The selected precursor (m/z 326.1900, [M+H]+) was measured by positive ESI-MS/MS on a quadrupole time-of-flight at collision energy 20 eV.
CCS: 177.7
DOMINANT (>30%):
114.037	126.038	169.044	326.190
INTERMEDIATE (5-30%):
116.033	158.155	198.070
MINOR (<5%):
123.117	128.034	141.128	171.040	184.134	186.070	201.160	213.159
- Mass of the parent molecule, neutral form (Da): 325.1824
- State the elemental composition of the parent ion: C16H28N3O2S+
- Assign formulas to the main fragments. 169.044 C7H9N2OS+; 126.038 C6H8NS+; 114.037 C5H8NS+
- Label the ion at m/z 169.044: C7H9N2OS+
- Anyone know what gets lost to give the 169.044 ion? C9H19NO
- Assigned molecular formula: C16H27N3O2S
- Total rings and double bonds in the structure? 5
- Moieties: urea; thiazole
- Identify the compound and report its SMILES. Cc1nc(C)c(CNC(=O)NCC2CCOC2C(C)(C)C)s1
